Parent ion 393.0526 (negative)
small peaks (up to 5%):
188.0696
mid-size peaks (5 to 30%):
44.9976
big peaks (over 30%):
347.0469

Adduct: [M+HCOO]-
Candidate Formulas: C16H14Cl2N4O (-0.2 ppm), C15H14ClN4O2P (+0.3 ppm), C12H9FN8O2S (-2.7 ppm), C12H6F6N6 (-4.1 ppm), C14H18ClO6P (+4.2 ppm); 67 CHNOPSFCl formulas within 5 ppm
Formula: C16H14Cl2N4O
Precursor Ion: C17H15Cl2N4O3-
Fragments: 347.0469 C16H13Cl2N4O-
Neutral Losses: CH2O2 (formic acid from the adduct) to 347.0469
Smiles: Clc1cccc(Cl)c1COc1cccc(CNc2ncn[nH]2)c1
Instrument: Orbitrap ID-X
Collision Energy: NCE 15
